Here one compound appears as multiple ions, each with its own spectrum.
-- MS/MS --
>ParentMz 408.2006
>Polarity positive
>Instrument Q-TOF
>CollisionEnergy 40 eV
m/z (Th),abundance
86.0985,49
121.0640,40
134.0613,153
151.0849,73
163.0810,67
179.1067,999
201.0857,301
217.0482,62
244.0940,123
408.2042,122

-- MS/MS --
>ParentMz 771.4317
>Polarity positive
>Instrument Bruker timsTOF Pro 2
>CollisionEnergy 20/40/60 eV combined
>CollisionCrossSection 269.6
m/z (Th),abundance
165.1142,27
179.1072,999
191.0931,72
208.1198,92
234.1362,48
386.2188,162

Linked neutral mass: 385.2114 from 408.2006 as [M+Na]+, 385.2122 from 771.4317 as [2M+H]+
{"formula": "C20H27N5O3", "fragments": "from the [M+Na]+ precursor, 244.0940 C12H15NNaO3+; 179.1067 C11H15O2+; 151.0849 C6H12N2NaO+; 121.0640 C8H9O+", "smiles": "COc1ccc(C(C)NC(=O)N2CCN(c3ncccn3)CC2)c(C)c1OC"}
